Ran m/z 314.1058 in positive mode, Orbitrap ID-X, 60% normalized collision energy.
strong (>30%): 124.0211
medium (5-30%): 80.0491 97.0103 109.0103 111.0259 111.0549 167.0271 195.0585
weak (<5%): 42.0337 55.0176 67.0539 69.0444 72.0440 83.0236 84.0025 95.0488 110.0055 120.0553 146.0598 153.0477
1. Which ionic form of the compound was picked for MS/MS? [M+H]+
2. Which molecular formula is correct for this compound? C15H15N5OS
3. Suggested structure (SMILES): CC(=NNC(=O)CCn1nnc2ccccc21)c1cccs1
